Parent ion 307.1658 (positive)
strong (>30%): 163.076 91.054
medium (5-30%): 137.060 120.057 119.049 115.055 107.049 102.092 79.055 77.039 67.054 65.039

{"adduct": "[M+H]+", "candidate_formulas": "C16H22N2O4 (+1.8 ppm), C9H19F5N6 (-2.0 ppm), C19H21F3 (-3.3 ppm), C9H19FN8O3 (+6.9 ppm); 25 CHNOPSFCl formulas within 10 ppm", "formula": "C16H22N2O4", "diagnostic_ions": "107.049 = hydroxybenzyl, 91.054 = benzyl/tropylium, 77.039 = phenyl", "smiles": "O=C(NCCc1ccc2c(c1)OCCO2)NCC1CCOC1", "instrument": "Bruker timsTOF Pro 2", "collision_energy": "60 eV", "ccs": "165.1"}
